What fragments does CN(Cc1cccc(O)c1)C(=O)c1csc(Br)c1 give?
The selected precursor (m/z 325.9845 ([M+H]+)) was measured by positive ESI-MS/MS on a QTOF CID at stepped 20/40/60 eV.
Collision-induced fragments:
• 77.0388 <21> (C6H5+)
• 79.0544 <7> (C6H7+)
• 107.0499 <100> (C7H7O+)
• 188.9006 <3> (C5H2BrOS+)
• 325.9857 <13> (C13H13BrNO2S+)
